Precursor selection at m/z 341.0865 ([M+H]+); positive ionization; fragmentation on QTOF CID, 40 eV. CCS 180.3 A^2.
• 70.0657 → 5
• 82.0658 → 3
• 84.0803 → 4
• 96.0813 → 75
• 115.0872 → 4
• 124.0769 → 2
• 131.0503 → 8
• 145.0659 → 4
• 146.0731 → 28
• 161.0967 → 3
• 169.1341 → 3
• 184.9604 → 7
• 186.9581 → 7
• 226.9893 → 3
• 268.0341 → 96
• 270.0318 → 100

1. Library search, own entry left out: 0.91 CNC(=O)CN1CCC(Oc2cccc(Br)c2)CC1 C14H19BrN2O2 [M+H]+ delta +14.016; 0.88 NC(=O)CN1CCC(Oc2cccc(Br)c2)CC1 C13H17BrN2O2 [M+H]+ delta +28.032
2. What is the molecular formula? C15H21BrN2O2
3. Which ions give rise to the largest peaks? 268.0341 C12H15BrNO+, 184.9604 C7H6BrO+, 146.0731 C10H10O+, 131.0503 C9H7O+, 96.0813 C6H10N+
4. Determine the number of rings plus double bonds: 6
5. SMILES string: CCNC(=O)CN1CCC(Oc2cccc(Br)c2)CC1
